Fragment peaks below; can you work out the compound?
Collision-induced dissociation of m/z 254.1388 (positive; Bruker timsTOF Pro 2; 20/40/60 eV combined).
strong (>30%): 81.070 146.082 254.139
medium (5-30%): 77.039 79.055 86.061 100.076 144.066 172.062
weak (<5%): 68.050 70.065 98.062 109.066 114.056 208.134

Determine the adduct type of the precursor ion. [M+H]+. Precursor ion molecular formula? C13H20NO4+. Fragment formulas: 146.082 C6H12NO3+, 100.076 C5H10NO+, 81.070 C6H9+. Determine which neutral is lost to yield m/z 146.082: C7H8O. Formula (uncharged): C13H19NO4. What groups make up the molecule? carboxylic acid, amide, methoxy, pyrrolidine. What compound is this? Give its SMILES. COC1(C(=O)O)CCN(C(=O)C2CC3CC3C2)C1.
